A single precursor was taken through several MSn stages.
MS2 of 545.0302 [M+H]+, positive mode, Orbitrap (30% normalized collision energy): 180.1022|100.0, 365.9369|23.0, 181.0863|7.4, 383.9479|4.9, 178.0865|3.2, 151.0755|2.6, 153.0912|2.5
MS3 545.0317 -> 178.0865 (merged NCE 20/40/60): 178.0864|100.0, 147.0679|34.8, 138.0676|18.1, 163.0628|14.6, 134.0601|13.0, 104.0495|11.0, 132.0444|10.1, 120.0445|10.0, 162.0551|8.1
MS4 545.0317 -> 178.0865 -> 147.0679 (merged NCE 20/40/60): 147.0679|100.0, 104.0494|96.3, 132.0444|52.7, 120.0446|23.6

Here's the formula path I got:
C23H18Cl2F3N2O4S+ -(C13H6Cl2F3NO2S)-> C10H12NO2+ -(CH3O)-> C9H9NO+
Question: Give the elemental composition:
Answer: C23H17Cl2F3N2O4S
Question: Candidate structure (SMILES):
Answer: COc1cc2c(cc1OC)CN(C(=O)c1c(Sc3c(Cl)cccc3Cl)cc(C(F)(F)F)[nH]c1=O)C2
